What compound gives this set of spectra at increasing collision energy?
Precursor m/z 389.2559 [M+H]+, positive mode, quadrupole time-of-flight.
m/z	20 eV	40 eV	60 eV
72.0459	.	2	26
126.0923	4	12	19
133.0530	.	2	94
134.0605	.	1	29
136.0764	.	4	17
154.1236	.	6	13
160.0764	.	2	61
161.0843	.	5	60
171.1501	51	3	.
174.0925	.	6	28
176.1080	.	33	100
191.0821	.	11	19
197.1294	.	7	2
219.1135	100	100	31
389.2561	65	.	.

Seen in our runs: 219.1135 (C12H15N2O2+) tops the low-energy scan, 176.1080 (C11H14NO+) tops the high-energy scan.
fragments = 219.1135 C12H15N2O2+, 191.0821 C10H11N2O2+, 176.1080 C11H14NO+, 174.0925 C11H12NO+, 171.1501 C9H19N2O+, 160.0764 C10H10NO+, 154.1236 C9H16NO+, 136.0764 C8H10NO+
formula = C21H32N4O3
smiles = COc1ccccc1N1CCC(NC(=O)N2CCC(CC(=O)N(C)C)CC2)C1
